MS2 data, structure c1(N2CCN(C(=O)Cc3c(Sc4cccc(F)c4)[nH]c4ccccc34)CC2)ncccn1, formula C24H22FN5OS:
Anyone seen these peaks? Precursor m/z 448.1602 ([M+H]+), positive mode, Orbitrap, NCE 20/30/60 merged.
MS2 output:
- medium [5-30%]: 222.0710, 223.0790, 236.0527 [C15H10NS+], 239.0323 [C15H8FS+], 241.0356 [C14H8FNS+], 254.0431 [C15H9FNS+], 274.1075 [C16H12N5+]
- tall [above 30% of base peak]: 122.0708 [C6H8N3+], 165.1134 [C8H13N4+], 256.0589 [C15H11FNS+], 448.1591 [C24H23FN5OS+]
